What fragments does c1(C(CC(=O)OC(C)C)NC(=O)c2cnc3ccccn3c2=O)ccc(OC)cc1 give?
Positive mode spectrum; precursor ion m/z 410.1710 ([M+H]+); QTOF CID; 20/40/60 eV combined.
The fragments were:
```
78.034,15
105.045,15
109.065,8 (C7H9O+)
120.058,25
121.065,38 (C8H9O+)
134.061,7 (C8H8NO+)
135.045,18
135.081,31 (C9H11O+)
137.060,35
147.056,16 (C8H7N2O+)
173.035,37 (C9H5N2O2+)
190.061,9 (C9H8N3O2+)
194.082,8 (C10H12NO3+)
221.118,16 (C13H17O3+)
281.092,7
410.172,100 (C22H24N3O5+)
```
Ion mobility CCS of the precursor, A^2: 211.7
